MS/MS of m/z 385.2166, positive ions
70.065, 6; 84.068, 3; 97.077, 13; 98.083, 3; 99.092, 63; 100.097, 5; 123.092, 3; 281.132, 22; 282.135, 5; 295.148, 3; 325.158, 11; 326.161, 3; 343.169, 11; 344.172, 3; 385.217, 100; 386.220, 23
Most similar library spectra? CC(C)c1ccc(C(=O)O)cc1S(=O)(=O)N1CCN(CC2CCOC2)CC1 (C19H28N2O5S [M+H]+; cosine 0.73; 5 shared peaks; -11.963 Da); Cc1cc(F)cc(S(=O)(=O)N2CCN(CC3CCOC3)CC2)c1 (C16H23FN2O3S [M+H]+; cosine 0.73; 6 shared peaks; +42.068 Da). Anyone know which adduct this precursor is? [M+H]+. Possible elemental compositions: C17H37O5PS (-1.6 ppm), C24H29FO3 (-2.0 ppm), C19H32N2O4S (+2.7 ppm), C21H30F2O4 (-4.9 ppm); 62 CHNOPSFCl formulas within 10 ppm. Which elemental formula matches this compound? C19H32N2O4S. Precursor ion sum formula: C19H33N2O4S+. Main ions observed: 343.169 C16H27N2O4S+; 325.158 C16H25N2O3S+; 295.148 C15H23N2O2S+; 281.132 C14H21N2O2S+; 99.092 C5H11N2+; 97.077 C5H9N2+; 84.068 C4H8N2+; 70.065 C4H8N+. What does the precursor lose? C3H6 (propene) to 343.169. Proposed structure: CCCc1ccc(S(=O)(=O)N2CCN(CC(O)COC(C)C)CC2)cc1. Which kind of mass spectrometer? Bruker timsTOF Pro 2. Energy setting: 20/40/60 eV combined. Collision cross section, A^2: 197.2.
